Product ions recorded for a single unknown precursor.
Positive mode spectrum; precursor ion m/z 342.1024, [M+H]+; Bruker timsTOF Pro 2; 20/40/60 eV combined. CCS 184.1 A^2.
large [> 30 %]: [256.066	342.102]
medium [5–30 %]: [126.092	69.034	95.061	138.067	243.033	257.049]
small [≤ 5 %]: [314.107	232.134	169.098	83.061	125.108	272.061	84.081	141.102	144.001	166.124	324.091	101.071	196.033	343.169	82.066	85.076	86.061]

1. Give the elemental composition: C15H17ClFN3O3
2. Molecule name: N-(4-chloro-3-fluorophenyl)-2-oxo-2-(2,2,4-trimethyl-3-oxopiperazin-1-yl)acetamide
3. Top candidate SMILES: CN1CCN(C(=O)C(=O)Nc2ccc(Cl)c(F)c2)C(C)(C)C1=O
